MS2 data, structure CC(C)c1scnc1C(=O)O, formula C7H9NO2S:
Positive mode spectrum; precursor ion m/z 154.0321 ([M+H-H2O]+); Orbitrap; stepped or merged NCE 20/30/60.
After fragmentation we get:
MZ                   relative abundance % Ion
44.9792              12
55.0540              12
58.9948              12
65.0384              22
79.0211              3
82.0650              5
86.0057              5                    C3H4NS+
99.0263              29
109.0107             3                    C6H5S+
126.0372             100                  C6H8NS+
154.0321             24                   C7H8NOS+
